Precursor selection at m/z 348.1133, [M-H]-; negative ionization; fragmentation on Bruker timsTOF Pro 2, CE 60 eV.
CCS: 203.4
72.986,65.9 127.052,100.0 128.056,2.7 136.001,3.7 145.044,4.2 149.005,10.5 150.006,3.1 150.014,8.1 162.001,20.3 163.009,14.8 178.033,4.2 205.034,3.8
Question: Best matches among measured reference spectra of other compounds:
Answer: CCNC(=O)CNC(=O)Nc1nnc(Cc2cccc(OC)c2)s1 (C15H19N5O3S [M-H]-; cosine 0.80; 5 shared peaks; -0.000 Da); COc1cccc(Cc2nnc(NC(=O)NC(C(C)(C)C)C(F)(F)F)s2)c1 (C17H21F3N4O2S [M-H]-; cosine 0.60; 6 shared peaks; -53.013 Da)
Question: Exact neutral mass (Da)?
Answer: 349.1209
Question: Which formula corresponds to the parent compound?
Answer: C15H19N5O3S
Question: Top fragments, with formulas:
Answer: 127.052 C5H7N2O2-
Question: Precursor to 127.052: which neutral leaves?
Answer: C10H11N3OS
Question: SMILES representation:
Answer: CCNC(=O)CNC(=O)Nc1nnc(Cc2ccc(OC)cc2)s1
